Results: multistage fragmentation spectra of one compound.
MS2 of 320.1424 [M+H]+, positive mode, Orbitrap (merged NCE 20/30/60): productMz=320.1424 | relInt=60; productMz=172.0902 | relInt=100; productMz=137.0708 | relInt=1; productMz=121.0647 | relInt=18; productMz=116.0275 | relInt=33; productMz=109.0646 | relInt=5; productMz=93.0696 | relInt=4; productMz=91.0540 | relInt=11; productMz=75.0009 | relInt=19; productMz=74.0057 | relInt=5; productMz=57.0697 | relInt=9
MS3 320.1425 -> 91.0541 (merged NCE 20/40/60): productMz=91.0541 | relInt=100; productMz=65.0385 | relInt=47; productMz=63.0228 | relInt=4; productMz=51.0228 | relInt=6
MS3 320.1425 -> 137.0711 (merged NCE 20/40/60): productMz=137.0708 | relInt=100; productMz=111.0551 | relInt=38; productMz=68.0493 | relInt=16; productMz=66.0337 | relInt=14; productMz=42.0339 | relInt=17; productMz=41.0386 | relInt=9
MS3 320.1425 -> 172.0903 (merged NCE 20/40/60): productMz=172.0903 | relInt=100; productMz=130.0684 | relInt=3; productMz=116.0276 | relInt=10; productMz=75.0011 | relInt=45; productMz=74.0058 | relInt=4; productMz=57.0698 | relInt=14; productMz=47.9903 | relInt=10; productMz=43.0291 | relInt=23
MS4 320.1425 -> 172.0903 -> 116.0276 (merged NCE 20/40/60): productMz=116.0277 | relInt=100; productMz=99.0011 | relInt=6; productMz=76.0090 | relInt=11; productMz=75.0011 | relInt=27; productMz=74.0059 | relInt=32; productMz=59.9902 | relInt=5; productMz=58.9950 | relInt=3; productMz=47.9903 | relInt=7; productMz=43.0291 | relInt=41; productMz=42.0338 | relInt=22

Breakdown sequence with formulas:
C16H22N3O2S+ -(C9H15N3O2S)-> C7H7+
C16H22N3O2S+ -(C9H8O2)-> C7H14N3S+ -(C4H8)-> C3H6N3S+
Formula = C16H21N3O2S
Name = N-[5-(2,2-dimethylpropyl)-1,3,4-thiadiazol-2-yl]-2-(2-methoxyphenyl)acetamide
Smiles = COc1ccccc1CC(=O)Nc1nnc(CC(C)(C)C)s1
